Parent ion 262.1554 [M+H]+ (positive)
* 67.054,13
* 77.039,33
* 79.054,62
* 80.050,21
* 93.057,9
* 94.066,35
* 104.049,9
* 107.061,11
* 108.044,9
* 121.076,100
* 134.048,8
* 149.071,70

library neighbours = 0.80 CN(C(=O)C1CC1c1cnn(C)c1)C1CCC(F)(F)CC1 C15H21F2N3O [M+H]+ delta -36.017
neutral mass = 261.1477
candidate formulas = C14H19N3O2 (+1.5 ppm), C11H20FN3O3 (-2.9 ppm), C12H24NO3P (-4.8 ppm), C9H19F4N3O (+6.5 ppm), C7H16FN9O (+7.4 ppm); 8 CHNOPSFCl formulas within 10 ppm
formula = C14H19N3O2
fragments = 149.071 C8H9N2O+; 121.076 C7H9N2+; 107.061 C6H7N2+; 94.066 C6H8N+; 80.050 C5H6N+; 79.054 C6H7+; 77.039 C6H5+; 67.054 C5H7+
smiles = Cn1cc(C2CC2C(=O)NC2CC3CCC2O3)cn1
instrument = Bruker timsTOF Pro 2
collision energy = 40 eV
ccs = 175.9
